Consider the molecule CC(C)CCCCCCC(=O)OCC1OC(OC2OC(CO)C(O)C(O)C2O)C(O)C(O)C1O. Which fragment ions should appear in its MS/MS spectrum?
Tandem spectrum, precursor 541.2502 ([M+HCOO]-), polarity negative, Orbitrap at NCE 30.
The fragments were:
44.998=2
59.014=5
71.014=5
87.009=26
89.024=6
101.024=22
113.025=5
119.035=3
125.024=3
143.035=14
161.046=5
171.139=100
179.056=3
323.096=76
341.107=4
